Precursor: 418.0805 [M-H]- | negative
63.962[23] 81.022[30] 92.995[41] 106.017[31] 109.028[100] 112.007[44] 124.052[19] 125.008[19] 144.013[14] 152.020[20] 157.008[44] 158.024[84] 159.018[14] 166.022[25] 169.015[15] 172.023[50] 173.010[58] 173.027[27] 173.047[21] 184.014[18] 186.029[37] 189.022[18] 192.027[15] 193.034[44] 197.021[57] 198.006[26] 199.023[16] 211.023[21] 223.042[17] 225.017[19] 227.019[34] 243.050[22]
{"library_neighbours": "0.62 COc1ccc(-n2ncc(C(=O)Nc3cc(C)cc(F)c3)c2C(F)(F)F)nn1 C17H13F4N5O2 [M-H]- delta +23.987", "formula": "C15H16F3N5O4S", "precursor_ion": "C15H15F3N5O4S-", "groups": "amide; sulfone; methoxy; pyrazole; trifluoromethyl", "smiles": "COc1ccc(-n2ncc(C(=O)NC3CS(=O)(=O)C3(C)C)c2C(F)(F)F)nn1", "instrument": "Bruker timsTOF Pro 2", "collision_energy": "60 eV", "ccs": "195.4"}
